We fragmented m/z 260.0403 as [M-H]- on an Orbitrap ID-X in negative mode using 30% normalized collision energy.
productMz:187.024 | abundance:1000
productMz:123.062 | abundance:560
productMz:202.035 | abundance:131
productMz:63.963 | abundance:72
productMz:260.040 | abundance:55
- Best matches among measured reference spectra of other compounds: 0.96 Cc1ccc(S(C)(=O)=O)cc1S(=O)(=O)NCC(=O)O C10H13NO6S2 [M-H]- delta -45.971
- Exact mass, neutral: 261.0471
- Proposed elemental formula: C10H12FNO4S
- What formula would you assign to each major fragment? 202.035 C8H9FNO2S-, 187.024 C8H8FO2S-, 123.062 C8H8F-, 63.963 O2S-
- Which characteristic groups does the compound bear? carboxylic acid; sulfonamide; benzene ring; aryl fluoride
- Which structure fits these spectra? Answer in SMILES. O=S(=O)(NCC(=O)O)c1c(C)cc(F)cc1C
